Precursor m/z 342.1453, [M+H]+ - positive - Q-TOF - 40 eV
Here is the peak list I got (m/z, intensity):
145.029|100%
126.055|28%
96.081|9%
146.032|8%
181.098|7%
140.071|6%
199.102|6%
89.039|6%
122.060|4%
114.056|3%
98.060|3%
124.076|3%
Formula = C18H19N3O4
Smiles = CNC(=O)C1CC(=O)N(C2CN(C(=O)c3cc4ccccc4o3)C2)C1
